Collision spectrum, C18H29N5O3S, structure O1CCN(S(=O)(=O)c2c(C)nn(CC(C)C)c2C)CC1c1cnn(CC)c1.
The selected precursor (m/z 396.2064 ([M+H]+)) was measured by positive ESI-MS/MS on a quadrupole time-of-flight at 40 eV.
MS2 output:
95.061 5 C5H7N2+
97.076 6 C5H9N2+
98.097 5
109.076 13 C6H9N2+
119.060 6 C7H7N2+
121.076 7 C7H9N2+
123.092 11 C7H11N2+
135.092 7 C8H11N2+
137.095 5
147.092 5 C9H11N2+
150.103 79 C8H12N3+
151.124 7 C9H15N2+
159.023 36 C5H7N2O2S+
164.119 21 C9H14N3+
177.033 10
180.113 6 C9H14N3O+
181.121 66
215.085 100
217.086 8
233.095 13
